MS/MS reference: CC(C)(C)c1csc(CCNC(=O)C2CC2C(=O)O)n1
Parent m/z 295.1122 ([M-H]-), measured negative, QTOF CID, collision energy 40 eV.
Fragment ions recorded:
<ions>
<p mz="84.0456" intensity="20" ann="C4H6NO-"/>
<p mz="97.0001" intensity="38" ann="C4H3NS-"/>
<p mz="113.0430" intensity="6"/>
<p mz="128.0355" intensity="14" ann="C5H6NO3-"/>
<p mz="154.0699" intensity="100" ann="C8H12NS-"/>
</ions>
CCS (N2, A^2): 169.5
